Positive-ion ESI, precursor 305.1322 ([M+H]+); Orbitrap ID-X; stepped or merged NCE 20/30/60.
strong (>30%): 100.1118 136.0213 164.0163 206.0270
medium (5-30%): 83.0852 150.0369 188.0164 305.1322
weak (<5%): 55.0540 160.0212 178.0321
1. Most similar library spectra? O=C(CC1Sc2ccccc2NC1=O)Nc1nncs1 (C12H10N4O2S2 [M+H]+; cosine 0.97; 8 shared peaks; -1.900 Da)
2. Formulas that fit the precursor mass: C16H17F5 (-0.4 ppm), C16H20N2O2S (+1.2 ppm), C14H22FO4P (+3.1 ppm), C14H25O3PS (-4.2 ppm), C13H18F2N2O4 (+4.8 ppm); 22 CHNOPSFCl formulas within 5 ppm
3. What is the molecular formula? C16H20N2O2S
4. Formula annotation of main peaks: 206.0270 C10H8NO2S+, 164.0163 C8H6NOS+, 100.1118 C6H14N+
5. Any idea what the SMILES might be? O=C(CC1Sc2ccccc2NC1=O)NC1CCCCC1
